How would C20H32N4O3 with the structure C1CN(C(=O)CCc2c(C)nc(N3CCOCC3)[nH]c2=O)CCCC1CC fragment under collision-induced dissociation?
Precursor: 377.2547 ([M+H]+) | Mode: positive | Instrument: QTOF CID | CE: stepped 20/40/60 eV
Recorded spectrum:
96.0451 38 C5H6NO+
128.1444 109 C8H18N+
164.0826 27 C8H10N3O+
178.0984 25 C9H12N3O+
208.1091 999 C10H14N3O2+
222.1250 40 C11H16N3O2+
250.1197 873 C12H16N3O3+
377.2558 223 C20H33N4O3+
Ion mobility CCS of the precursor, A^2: 201.5
